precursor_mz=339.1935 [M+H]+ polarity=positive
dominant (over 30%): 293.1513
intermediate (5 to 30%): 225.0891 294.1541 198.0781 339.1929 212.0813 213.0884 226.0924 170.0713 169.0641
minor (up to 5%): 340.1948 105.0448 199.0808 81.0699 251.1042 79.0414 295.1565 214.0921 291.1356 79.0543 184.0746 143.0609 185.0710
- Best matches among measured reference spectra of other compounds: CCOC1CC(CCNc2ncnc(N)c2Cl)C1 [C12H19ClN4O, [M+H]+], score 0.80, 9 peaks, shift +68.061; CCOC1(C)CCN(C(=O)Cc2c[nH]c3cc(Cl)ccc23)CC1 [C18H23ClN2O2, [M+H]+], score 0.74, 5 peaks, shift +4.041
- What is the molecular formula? C18H22N6O
- Annotated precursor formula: C18H23N6O+
- Enter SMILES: CCOC1(CNc2ccc3nnc(-c4ccncc4)n3n2)CCCC1
- Name: N-[(1-ethoxycyclopentyl)methyl]-3-(pyridin-4-yl)-[1,2,4]triazolo[4,3-b]pyridazin-6-amine
- Instrument: Bruker timsTOF Pro 2
- Which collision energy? 40 eV
- Collision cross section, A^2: 190.3
